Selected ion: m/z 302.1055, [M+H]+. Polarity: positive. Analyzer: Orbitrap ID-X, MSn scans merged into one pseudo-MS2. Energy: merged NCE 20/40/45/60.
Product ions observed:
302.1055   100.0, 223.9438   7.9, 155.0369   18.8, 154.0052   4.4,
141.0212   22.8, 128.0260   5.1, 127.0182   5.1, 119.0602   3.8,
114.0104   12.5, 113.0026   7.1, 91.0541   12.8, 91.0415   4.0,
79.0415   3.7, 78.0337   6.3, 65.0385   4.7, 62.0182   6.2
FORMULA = C16H16ClN3O
SMILES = O=C1CN(c2ccncc2Cl)CCN1Cc1ccccc1
